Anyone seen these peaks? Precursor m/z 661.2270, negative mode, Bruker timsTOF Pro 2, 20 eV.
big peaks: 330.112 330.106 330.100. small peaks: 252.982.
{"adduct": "[2M-H]-", "formula": "C16H17N3O5"}
